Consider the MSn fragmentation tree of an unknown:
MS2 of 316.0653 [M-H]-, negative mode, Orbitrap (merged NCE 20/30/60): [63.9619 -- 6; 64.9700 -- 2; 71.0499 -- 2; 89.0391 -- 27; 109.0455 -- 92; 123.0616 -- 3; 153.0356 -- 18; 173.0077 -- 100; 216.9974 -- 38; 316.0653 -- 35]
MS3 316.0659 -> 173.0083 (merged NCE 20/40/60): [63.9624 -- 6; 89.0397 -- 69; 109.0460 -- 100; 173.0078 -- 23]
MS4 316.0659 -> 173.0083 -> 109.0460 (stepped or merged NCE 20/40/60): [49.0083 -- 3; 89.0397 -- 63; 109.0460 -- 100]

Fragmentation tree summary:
C13H15FNO5S- -(C6H9NO3)-> C7H6FO2S- -(O2S)-> C7H6F-
Formula	C13H16FNO5S
Smiles	CCC1(O)CN(S(=O)(=O)c2cc(C(=O)O)cc(F)c2C)C1
